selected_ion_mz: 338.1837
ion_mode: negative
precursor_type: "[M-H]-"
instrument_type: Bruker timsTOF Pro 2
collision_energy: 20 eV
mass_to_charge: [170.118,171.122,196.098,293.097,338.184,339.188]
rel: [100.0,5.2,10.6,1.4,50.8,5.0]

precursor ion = C15H24N5O4-
fragments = 196.098 C10H14NO3-, 170.118 C9H16NO2-
formula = C15H25N5O4
rdbe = 6
smiles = CC(NC(=O)NCc1nc(N(C)C)no1)C1CC(C(=O)O)C1(C)C
